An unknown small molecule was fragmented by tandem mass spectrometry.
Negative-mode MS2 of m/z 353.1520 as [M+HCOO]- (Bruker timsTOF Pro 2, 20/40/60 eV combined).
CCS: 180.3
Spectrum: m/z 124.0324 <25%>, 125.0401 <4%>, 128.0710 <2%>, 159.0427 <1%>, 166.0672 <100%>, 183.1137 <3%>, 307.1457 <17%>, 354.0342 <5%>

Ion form [M+HCOO]-; neutral M computed as 353.1520 - 44.9982 = 308.1538.
Elemental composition C16H21FN2O3 (+0.6 ppm, RDBE 7), picked from 26 formulas within 10 ppm.
Proposed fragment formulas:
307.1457 C16H20FN2O3-, loss of formic acid from the adduct (CH2O2)
183.1137 C9H15N2O2-, loss of C8H7FO3
166.0672 C9H9FNO-, loss of C8H13NO4
Substructure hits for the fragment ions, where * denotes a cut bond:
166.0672 *N1CCOc2cc(F)ccc2C1
On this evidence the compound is N-(4,4-dimethyloxolan-3-yl)-8-fluoro-2,3,4,5-tetrahydro-1,4-benzoxazepine-4-carboxamide (C16H21FN2O3), SMILES CC1(C)COCC1NC(=O)N1CCOc2cc(F)ccc2C1.
